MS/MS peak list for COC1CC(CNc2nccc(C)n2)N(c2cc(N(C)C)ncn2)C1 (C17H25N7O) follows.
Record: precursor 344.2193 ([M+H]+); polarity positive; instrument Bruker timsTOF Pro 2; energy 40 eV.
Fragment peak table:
139.099 3 C6H11N4+
151.099 4 C7H11N4+
163.098 16 C8H11N4+
174.103 13 C10H12N3+
177.115 2 C9H13N4+
179.093 9 C8H11N4O+
194.117 5
195.124 3 C9H15N4O+
203.130 38 C11H15N4+
235.156 100 C12H19N4O+
344.220 3 C17H26N7O+
Ion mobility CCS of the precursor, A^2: 183.1
